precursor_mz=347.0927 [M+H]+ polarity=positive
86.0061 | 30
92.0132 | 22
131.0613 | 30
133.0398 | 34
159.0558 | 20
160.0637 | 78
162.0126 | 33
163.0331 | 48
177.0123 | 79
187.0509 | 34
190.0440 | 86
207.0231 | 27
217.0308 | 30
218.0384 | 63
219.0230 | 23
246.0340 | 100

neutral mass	346.0848
candidate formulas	C14H12ClFN8 (-0.9 ppm), C11H15FN6O4S (-1.5 ppm), C14H14N6O3S (+1.8 ppm), C10H19FN2O8S (+2.3 ppm), C11H15F5N4OS (-9.4 ppm); 107 CHNOPSFCl formulas within 10 ppm
formula	C14H14N6O3S
groups	ester, methoxy, thioether, pyridine, pyrimidine
smiles	COC(=O)c1cc(C)nc2nc(SCCn3cncn3)[nH]c(=O)c12
instrument	Bruker timsTOF Pro 2
collision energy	60 eV
ccs	174.7
